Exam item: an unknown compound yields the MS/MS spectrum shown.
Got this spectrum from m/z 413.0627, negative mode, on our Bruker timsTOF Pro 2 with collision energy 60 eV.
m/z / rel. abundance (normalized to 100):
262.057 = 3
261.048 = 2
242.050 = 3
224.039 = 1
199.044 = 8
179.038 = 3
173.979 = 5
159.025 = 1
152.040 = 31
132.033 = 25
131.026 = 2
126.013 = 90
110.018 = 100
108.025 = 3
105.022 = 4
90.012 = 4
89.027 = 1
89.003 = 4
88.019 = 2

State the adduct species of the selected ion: [M-H]-
Best-fit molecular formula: C17H16F2N2O6S
Translate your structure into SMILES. NC(=O)c1ccc(NS(=O)(=O)c2ccc(OCCCC(=O)O)c(F)c2)c(F)c1
